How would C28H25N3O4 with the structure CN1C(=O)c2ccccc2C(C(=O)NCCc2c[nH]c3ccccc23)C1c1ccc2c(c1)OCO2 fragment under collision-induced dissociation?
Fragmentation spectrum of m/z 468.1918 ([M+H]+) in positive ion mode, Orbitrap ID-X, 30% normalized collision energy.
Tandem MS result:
	144.0808, int 38
	164.0706, int 39
	251.0701, int 9
	277.0496, int 100
	282.1127, int 7
	294.0763, int 6
	308.0919, int 16
